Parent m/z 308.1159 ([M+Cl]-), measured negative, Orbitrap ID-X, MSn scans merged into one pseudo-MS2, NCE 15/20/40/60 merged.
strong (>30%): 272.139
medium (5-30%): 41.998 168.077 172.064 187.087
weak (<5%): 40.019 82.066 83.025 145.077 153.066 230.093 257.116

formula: C15H19N3O2
smiles: CC(Nc1cc(=O)n(C(C)C)c(=O)[nH]1)c1ccccc1
name: Mavacamten
